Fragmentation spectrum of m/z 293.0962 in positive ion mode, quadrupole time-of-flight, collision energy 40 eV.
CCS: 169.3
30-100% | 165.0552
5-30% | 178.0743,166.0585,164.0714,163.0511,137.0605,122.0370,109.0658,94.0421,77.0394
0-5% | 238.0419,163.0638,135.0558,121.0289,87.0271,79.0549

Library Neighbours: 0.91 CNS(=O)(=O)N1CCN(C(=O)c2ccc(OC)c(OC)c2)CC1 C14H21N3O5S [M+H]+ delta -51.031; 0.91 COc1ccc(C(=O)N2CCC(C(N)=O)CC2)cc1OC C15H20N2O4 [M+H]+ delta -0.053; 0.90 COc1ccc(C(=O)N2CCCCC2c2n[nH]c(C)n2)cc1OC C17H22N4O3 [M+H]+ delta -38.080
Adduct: [M+H]+
Candidate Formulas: C14H16N2O3S (+2.6 ppm), C13H21ClO3S (-3.7 ppm), C10H15F2N4O2P (-3.9 ppm), C13H18ClFO4 (+4.0 ppm), C8H17N6O2PS (+6.1 ppm); 46 CHNOPSFCl formulas within 10 ppm
Formula: C14H16N2O3S
Precursor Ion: C14H17N2O3S+
Rdbe: 8
Groups: methoxy; thioether; benzene ring
Smiles: O(C)c1cc(-c2nnc(SCC(=C)C)o2)ccc1OC
